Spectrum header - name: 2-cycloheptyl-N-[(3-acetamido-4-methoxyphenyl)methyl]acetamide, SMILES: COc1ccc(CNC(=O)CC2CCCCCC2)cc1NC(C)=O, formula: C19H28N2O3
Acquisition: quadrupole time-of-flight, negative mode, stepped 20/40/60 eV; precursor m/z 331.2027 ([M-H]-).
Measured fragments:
+++ (> 30 %):
154.124	331.203
++ (5–30 %):
274.170	299.177
+ (≤ 5 %):
301.155	316.179
